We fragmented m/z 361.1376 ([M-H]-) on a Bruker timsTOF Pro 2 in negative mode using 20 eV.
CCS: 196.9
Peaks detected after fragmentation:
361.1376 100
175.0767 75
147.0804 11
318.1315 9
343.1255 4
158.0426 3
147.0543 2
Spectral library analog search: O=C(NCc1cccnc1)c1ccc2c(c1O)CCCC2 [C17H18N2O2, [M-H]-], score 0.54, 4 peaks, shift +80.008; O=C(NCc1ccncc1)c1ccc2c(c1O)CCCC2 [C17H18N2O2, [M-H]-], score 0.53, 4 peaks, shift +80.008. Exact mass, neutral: 362.1442. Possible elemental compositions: C19H20F2N2O3 (+1.9 ppm), C17H17F3N6 (-5.0 ppm), C17H28ClO4P (+9.7 ppm); 92 CHNOPSFCl formulas within 10 ppm. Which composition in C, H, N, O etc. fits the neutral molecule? C19H20F2N2O3. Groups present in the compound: amide, benzene ring, pyridine. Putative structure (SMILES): Cc1cc2c(cc1C)OC(C(=O)NCc1ccnc(OCC(F)F)c1)C2. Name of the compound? N-{[2-(2,2-difluoroethoxy)pyridin-4-yl]methyl}-5,6-dimethyl-2,3-dihydro-1-benzofuran-2-carboxamide.
